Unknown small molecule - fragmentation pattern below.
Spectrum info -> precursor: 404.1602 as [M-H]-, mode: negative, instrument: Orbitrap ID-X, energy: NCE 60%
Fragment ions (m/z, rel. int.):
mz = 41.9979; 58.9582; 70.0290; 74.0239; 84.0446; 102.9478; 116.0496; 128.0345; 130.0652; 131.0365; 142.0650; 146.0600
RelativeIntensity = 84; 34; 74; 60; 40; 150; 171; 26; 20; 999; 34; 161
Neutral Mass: 405.1689
Fragments: 146.0600 C9H8NO-; 142.0650 C10H8N-; 131.0365 C8H5NO-; 116.0496 C8H6N-; 84.0446 C4H6NO-; 74.0239 C2H4NO2-; 70.0290 C3H4NO-; 41.9979 CNO-
Diagnostic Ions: 74.0239 = glycinate, 41.9979 = cyanate
Formula: C23H23N3O4
Class: Organic acids and derivatives > Carboxylic acids and derivatives
Smiles: COc1ccc2c(ccn2CCC(=O)NC(Cc2c[nH]c3ccccc23)C(=O)O)c1
